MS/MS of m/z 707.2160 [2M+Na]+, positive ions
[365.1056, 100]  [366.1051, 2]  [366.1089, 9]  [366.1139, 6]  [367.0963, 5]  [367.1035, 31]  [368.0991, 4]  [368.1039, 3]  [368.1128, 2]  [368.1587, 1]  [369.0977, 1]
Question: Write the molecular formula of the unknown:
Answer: C16H20ClFN2O3
Question: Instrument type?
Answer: Bruker timsTOF Pro 2
Question: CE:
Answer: 20 eV
Question: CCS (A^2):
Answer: 261.1
